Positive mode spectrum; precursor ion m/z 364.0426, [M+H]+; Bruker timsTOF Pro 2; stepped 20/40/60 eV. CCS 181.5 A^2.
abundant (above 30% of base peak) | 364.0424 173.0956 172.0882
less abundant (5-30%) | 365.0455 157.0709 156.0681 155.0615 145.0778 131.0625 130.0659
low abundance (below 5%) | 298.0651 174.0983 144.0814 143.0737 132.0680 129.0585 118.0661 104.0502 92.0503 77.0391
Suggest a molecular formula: C15H13N3O4S2. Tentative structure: s1c(C(=O)O)ccc1S(=O)(=O)Nc1cc(C)n(-c2ccccc2)n1.
